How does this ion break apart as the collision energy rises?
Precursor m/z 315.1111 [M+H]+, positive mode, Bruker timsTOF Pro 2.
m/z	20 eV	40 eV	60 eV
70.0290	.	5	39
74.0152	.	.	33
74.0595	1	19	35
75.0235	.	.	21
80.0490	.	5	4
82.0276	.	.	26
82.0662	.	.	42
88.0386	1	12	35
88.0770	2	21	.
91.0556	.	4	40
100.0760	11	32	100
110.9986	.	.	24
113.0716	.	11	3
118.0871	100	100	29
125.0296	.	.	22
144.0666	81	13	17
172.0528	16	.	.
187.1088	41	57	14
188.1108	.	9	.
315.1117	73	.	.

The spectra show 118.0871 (C5H12NO2+) as the strongest signal at low energy, with 100.0760 (C5H10NO+) taking its place at high energy.
fragments: 187.1088 C8H15N2O3+; 172.0528 C8H11ClNO+; 144.0666 C6H10NO3+; 118.0871 C5H12NO2+; 113.0716 C5H9N2O+; 110.9986 C6H4Cl+; 100.0760 C5H10NO+; 91.0556 C7H7+
formula: C14H19ClN2O4
name: N-[2-(3-chlorophenoxy)ethyl]-2-(hydroxymethyl)morpholine-4-carboxamide
smiles: O=C(NCCOc1cccc(Cl)c1)N1CCOC(CO)C1
